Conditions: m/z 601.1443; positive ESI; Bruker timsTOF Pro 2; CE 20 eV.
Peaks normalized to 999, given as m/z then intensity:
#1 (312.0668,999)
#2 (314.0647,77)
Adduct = [2M+Na]+
Formula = C15H15NO3S
Fragments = 312.0668 C15H15NNaO3S+
